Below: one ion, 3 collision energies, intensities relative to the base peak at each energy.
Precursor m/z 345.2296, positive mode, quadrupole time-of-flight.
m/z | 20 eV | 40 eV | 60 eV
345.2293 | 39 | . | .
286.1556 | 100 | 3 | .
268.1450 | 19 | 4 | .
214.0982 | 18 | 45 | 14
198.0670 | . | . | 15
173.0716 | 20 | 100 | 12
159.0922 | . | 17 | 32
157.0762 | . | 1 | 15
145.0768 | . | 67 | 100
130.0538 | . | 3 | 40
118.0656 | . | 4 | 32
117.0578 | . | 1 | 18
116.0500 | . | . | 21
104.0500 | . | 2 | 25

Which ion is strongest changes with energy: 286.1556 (C16H20N3O2+) at the low end, 145.0768 (C9H9N2+) at the high end.
- PRECURSOR_TYPE: [M+H]+
- Neutral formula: C19H28N4O2
- Predicted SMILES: CC(C)NC1(CO)CCN(C(=O)c2cc(C#N)cc(N(C)C)c2)CC1
